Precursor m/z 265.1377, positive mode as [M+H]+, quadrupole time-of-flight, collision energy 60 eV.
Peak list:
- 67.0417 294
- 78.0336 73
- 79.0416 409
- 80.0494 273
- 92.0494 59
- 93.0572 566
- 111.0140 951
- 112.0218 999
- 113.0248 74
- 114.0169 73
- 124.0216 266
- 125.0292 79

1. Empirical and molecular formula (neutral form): C14H20N2OS
2. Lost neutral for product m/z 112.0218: C9H15NO
3. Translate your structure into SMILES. O=C(CSc1ccncc1)NC1CCCCCC1
